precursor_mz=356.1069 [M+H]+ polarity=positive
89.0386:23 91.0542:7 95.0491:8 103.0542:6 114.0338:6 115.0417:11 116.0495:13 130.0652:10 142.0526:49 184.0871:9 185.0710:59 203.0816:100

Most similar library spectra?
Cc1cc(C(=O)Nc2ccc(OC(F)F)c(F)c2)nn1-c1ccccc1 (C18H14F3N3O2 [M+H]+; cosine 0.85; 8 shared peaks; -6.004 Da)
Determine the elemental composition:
C18H17N3O3S
Major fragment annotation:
185.0710 C11H9N2O+, 184.0871 C11H10N3+, 91.0542 C7H7+, 89.0386 C7H5+
Which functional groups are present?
amide, sulfonamide, benzene ring, pyrazole
Predicted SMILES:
Cc1ccc(S(=O)(=O)NC(=O)c2cc(C)n(-c3ccccc3)n2)cc1
Which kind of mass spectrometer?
Orbitrap ID-X, MSn scans merged into one pseudo-MS2
Which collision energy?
NCE 15/20/40/60 merged
